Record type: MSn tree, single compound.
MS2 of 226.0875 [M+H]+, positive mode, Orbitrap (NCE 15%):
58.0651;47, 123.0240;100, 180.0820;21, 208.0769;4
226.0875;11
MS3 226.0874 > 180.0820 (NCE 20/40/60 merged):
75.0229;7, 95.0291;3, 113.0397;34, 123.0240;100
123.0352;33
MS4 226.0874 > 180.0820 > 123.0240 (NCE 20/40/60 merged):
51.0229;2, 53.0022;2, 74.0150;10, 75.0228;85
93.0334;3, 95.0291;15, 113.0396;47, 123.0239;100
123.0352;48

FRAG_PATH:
C11H13FNO3+ -(CH2O2)-> C10H11FNO+ -(C3H7N)-> C7H4FO+
Based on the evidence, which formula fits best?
C11H12FNO3
Resolved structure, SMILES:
CC(C)(NC(=O)c1ccc(F)cc1)C(=O)O
